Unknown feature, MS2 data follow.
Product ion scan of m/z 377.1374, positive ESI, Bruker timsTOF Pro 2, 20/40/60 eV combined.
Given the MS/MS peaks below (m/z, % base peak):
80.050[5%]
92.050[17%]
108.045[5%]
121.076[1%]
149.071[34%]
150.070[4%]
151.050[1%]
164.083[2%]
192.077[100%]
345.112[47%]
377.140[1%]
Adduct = [M+H]+
Formula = C18H21ClN4O3
Smiles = COC(CNC(=O)N1CCc2c(ncn(C)c2=O)C1)c1ccc(Cl)cc1
